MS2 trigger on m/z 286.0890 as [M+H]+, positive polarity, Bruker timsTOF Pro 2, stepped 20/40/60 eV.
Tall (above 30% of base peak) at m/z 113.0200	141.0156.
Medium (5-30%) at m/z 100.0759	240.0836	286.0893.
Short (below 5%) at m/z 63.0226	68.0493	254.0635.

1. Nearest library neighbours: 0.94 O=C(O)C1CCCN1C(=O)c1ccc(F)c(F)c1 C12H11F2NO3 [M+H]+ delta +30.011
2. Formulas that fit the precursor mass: C11H16ClN5S (+0.8 ppm), C13H13F2NO4 (+1.6 ppm), C14H14F3NS (+6.4 ppm), C8H16FN3O5S (+7.9 ppm), C7H16ClN5O5 (-8.0 ppm); 31 CHNOPSFCl formulas within 10 ppm
3. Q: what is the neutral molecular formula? C13H13F2NO4
4. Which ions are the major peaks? 240.0836 C12H12F2NO2+; 141.0156 C7H3F2O+; 113.0200 C6H3F2+; 100.0759 C5H10NO+
5. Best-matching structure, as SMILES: COC1(C(=O)O)CCN(C(=O)c2cc(F)cc(F)c2)C1
